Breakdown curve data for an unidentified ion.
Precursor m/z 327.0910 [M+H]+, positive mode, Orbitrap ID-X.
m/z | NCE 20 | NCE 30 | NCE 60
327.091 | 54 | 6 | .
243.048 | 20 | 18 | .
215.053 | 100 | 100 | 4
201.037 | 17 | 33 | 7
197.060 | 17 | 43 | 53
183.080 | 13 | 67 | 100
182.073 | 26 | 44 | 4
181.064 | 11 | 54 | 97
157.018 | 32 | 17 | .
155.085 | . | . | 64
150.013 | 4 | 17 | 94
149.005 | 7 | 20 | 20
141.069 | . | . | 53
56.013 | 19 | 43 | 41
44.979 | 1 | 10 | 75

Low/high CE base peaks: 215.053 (C13H11OS+) / 183.080 (C13H11O+).
Interpreted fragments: 243.048 C14H11O2S+, 215.053 C13H11OS+, 197.060 C13H9O2+, 183.080 C13H11O+, 182.073 C13H10O+, 181.064 C13H9O+, 157.018 C4H5N4OS+, 149.005 C8H5OS+
Give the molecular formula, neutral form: C16H14N4O2S
SMILES: Cn1nnnc1SCC(=O)c1ccc(Oc2ccccc2)cc1
